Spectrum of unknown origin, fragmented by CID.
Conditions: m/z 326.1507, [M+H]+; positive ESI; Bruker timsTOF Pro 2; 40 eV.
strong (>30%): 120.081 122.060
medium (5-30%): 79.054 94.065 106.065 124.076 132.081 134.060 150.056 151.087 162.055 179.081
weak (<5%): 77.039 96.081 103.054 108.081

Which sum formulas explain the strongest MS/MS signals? 151.087 C8H11N2O+, 134.060 C8H8NO+, 124.076 C7H10NO+, 122.060 C7H8NO+, 120.081 C8H10N+
Molecular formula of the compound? C18H19N3O3
Calc. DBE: 11
Connectivity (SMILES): O=C(NCC(=O)N1CCc2ccccc21)c1noc2c1CCCC2
